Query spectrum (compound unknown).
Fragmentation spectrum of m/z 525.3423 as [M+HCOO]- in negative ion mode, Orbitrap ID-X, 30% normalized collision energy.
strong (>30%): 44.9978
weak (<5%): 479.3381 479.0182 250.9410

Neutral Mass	480.3451
Precursor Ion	C29H49O8-
Fragments	44.9978 CHO2-
Formula	C28H48O6
Rdbe	5
Class	Steroids and steroid derivatives / Steroid lactones
Np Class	Terpenoids > Steroids > Ergostane steroids
Groups	lactone, alcohol
Smiles	CC(C)C(C)C(O)C(O)C(C)C1CCC2C3COC(=O)C4CC(O)C(O)CC4(C)C3CCC12C
Reported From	Vicia faba, Catharanthus roseus, Arabidopsis thaliana, Fagopyrum esculentum, among others
